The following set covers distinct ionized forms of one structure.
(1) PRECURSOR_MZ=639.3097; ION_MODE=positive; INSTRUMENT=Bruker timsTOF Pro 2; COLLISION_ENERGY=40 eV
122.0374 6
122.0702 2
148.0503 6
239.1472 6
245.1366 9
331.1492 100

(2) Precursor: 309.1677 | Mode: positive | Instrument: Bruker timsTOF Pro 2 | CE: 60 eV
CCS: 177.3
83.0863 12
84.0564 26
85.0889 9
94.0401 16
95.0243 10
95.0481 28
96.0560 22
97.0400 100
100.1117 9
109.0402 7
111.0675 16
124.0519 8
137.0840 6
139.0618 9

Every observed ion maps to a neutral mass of 308.1602 from 639.3097 as [2M+Na]+; 308.1604 from 309.1677 as [M+H]+.
1. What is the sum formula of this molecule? C13H20N6O3
2. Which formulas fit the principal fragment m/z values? from the [2M+Na]+ precursor, 331.1492 C13H20N6NaO3+
3. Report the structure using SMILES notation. Cc1nc(Cn2cc(C(=O)NC(CO)C(C)(C)C)nn2)no1
